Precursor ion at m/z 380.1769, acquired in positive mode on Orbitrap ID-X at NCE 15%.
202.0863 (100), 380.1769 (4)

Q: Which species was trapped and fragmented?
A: [M+H]+
Q: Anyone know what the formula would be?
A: C22H22FN3O2
Q: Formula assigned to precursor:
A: C22H23FN3O2+
Q: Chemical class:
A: Organoheterocyclic compounds > Indoles and derivatives > Indolecarboxylic acids and derivatives
Q: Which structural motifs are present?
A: amide, methoxy, benzene ring, indole, aryl fluoride
Q: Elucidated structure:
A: COCCn1cc(C(=O)NCCc2c[nH]c3ccc(F)cc23)c2ccccc21
